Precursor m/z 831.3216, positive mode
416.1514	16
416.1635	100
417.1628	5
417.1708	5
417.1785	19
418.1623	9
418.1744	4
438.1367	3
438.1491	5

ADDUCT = [2M+H]+
FORMULA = C21H25N3O4S
FRAGMENTS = 416.1635 C21H26N3O4S+
INSTRUMENT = Bruker timsTOF Pro 2
COLLISION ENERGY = 20 eV
CCS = 215.7
